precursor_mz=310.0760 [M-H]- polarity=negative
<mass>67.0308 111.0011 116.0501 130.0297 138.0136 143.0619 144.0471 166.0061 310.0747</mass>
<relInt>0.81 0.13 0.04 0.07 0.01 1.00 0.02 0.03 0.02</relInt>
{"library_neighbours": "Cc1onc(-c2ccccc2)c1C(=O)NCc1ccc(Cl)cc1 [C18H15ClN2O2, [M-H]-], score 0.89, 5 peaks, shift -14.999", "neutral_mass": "311.0825", "formula": "C17H14ClN3O", "rdbe": "12", "smiles": "O=C(NCc1ccc(Cl)cc1)c1cccc(-n2cccn2)c1", "instrument": "Bruker timsTOF Pro 2", "collision_energy": "40 eV", "ccs": "178.5"}
